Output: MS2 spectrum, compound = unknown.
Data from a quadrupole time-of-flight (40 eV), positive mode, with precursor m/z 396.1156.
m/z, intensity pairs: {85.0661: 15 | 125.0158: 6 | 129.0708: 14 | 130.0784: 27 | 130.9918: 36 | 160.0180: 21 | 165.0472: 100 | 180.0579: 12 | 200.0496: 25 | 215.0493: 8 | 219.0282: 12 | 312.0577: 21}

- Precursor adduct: [M+H]+
- Which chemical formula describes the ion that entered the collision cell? C18H23ClN3O3S+
- what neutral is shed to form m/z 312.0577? C5H8O
- Molecular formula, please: C18H22ClN3O3S
- how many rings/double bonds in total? 9
- Groups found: sulfonamide, benzene ring, pyrrolidine, pyrazole, aryl chloride
- Molecular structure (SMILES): O=S(=O)(c1cnn(C2CCOCC2)c1)N1CCCC1c1cccc(Cl)c1
